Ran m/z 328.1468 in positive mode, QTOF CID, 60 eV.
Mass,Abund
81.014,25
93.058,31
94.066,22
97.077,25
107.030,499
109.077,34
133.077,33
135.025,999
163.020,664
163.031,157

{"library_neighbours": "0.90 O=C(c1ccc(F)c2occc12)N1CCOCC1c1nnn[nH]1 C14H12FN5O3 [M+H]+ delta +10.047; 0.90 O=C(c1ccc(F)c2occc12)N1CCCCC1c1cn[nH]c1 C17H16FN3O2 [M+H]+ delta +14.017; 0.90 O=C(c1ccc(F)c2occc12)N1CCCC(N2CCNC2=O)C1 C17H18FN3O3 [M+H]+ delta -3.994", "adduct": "[M+H]+", "neutral_mass": "327.1383", "candidate_formulas": "C8H19F2N9OS (-1.9 ppm), C12H20F3N3O4 (-3.3 ppm), C18H18FN3O2 (+3.7 ppm), C15H19F6N (-8.1 ppm), C23H18FN (-8.6 ppm); 41 CHNOPSFCl formulas within 10 ppm", "formula": "C18H18FN3O2", "fragments": "163.020 C9H4FO2+, 135.025 C8H4FO+, 107.030 C7H4F+", "smiles": "c1cc2c(C(=O)N3CCCC3c3cn(C)nc3C)ccc(F)c2o1"}
